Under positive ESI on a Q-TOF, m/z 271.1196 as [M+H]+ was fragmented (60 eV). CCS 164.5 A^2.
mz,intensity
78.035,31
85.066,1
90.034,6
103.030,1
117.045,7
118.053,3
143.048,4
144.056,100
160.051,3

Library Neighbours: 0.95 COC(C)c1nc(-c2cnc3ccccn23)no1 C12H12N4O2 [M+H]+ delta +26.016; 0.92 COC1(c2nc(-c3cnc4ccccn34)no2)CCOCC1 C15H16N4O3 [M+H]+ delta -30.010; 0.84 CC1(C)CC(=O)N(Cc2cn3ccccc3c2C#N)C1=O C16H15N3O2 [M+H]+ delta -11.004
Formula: C14H14N4O2
Smiles: COC(c1nc(-c2cnc3ccccn23)no1)C1CC1
